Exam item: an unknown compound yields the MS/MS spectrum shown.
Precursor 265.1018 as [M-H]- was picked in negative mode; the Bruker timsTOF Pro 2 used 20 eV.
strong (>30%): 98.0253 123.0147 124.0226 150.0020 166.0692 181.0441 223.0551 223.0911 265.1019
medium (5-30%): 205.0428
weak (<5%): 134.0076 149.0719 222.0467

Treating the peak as [M-H]- leaves a neutral of 265.1018 + 1.0073 = 266.1091 Da.
Entry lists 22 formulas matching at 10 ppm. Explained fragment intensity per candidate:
C13H18N2O2S +0.7 ppm, 98%
C12H20ClFO3 +2.2 ppm, 44%
C11H20FO4P +2.8 ppm, 44%
C8H19ClN6S +3.9 ppm, 81%
C10H16F2N2O4 +4.7 ppm, 42%
The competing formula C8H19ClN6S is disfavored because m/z 166.0692, explained by C13H18N2O2S as C9H12NS-, is not a subformula ion of it.
In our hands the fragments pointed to C13H18N2O2S: +0.7 ppm, RDBE 6.
Here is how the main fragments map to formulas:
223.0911 C11H15N2OS-, loss of ketene (C2H2O)
223.0551 C10H11N2O2S-, loss of propene (C3H6)
181.0441 C8H9N2OS-, loss of C5H8O
166.0692 C9H12NS-, loss of C4H5NO2
150.0020 C7H4NOS-, loss of C6H13NO
124.0226 C6H6NS-, loss of C7H11NO2
123.0147 C6H5NS-, loss of C7H12NO2
Substructure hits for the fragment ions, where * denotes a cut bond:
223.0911 *NCC(=O)Nc1ccccc1SC(C)C
223.0551 *Sc1ccccc1NC(=O)CNC(C)=O
181.0441 *NCC(=O)Nc1ccccc1S*
166.0692 *Nc1ccccc1SC(C)C
The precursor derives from 2-acetamido-N-[2-(propan-2-ylsulfanyl)phenyl]acetamide (C13H18N2O2S), SMILES CC(=O)NCC(=O)Nc1ccccc1SC(C)C.
